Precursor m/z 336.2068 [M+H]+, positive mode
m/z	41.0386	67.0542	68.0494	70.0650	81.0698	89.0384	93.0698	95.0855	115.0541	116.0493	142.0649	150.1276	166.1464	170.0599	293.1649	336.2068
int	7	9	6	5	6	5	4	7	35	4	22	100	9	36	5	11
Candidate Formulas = C21H25N3O (-0.7 ppm), C13H29N5O3S (+1.2 ppm), C13H27ClFN7 (-1.6 ppm), C16H25F4N3 (+3.2 ppm); 9 CHNOPSFCl formulas within 5 ppm
Formula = C21H25N3O
Fragments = 170.0599 C11H8NO+, 166.1464 C10H18N2+, 150.1276 C10H16N+, 142.0649 C10H8N+, 67.0542 C5H7+
Smiles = Cc1ccnc2ccc(C(=O)N3CC(N4CC5CCCC5C4)C3)cc12
Instrument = Orbitrap ID-X, MSn scans merged into one pseudo-MS2
Collision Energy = merged NCE 20/30/40/60
